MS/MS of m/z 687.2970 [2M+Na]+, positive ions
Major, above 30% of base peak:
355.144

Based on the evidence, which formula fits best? C18H21FN2O3
Elemental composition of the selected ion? C36H42F2N4NaO6+
Instrument: Bruker timsTOF Pro 2
CE: 40 eV
CCS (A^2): 245.3
